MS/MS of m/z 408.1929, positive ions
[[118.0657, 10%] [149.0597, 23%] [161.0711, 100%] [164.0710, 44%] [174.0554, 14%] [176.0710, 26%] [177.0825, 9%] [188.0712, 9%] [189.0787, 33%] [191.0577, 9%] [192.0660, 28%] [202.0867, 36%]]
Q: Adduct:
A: [M+H]+
Q: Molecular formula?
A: C23H25N3O4
Q: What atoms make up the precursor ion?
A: C23H26N3O4+
Q: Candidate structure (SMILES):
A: CCOc1cc2c(cc1NC(=O)CCn1cnc3c(C)cccc3c1=O)OC(C)C2
Q: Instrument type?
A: Bruker timsTOF Pro 2
Q: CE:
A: 60 eV
Q: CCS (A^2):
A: 205.5
